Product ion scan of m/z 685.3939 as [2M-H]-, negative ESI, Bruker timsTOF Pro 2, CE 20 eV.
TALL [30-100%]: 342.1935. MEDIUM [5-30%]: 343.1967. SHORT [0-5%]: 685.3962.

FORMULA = C18H25N5O2
RDBE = 9
